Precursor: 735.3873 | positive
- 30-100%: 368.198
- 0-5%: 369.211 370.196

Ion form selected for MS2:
[2M+H]+
Elemental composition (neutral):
C21H25N3O3
Give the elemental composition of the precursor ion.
C42H51N6O6+
Instrument:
Bruker timsTOF Pro 2
Which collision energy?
20 eV
CCS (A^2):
286.4
